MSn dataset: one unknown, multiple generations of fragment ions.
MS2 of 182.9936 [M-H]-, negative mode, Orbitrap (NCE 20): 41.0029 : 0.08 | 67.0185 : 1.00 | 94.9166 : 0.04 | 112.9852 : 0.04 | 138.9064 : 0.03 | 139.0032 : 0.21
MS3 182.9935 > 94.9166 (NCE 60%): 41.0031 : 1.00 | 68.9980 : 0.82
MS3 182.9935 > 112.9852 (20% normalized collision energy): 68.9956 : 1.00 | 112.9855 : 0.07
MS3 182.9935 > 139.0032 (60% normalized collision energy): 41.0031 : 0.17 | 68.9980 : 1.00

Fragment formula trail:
C7H3O6- -(CO2)-> C6H3O4-
1. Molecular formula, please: C7H4O6
2. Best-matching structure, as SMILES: O=C(O)c1cc(=O)cc(C(=O)O)o1
3. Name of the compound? Chelidonic acid
4. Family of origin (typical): Papaveraceae
